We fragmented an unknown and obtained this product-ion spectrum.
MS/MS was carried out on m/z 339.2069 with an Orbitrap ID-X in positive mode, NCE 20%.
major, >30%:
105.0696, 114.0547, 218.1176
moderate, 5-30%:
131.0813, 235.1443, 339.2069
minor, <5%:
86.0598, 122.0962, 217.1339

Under [M+H]+, neutral M equals 339.2069 - 1.0073 = 338.1996 Da.
Candidate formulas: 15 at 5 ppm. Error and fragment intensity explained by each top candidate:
C12H28FN6O2P +0.2 ppm, 81%
C21H26N2O2 +0.6 ppm, 100%
C11H24F2N8O2 +1.8 ppm, 81%
C18H27FN2O3 -2.8 ppm, 100%
C16H27ClN6 +3.1 ppm, 65%
Parsimony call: C21H26N2O2 (+0.6 ppm, RDBE 10) beats C18H27FN2O3, which covers the fragments equally but needs more heteroatom kinds.
The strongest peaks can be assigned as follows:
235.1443 C13H19N2O2+, loss of C8H8
218.1176 C13H16NO2+, loss of C8H11N
131.0813 C5H11N2O2+, loss of C16H16
114.0547 C5H8NO2+, loss of C16H19N
105.0696 C8H9+, loss of C13H18N2O2
Matched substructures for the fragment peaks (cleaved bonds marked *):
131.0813 *NC(=O)CCCC(=O)N*
The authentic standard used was N,N'-bis(1-phenylethyl)pentanediamide, C21H26N2O2, SMILES CC(NC(=O)CCCC(=O)NC(C)c1ccccc1)c1ccccc1.
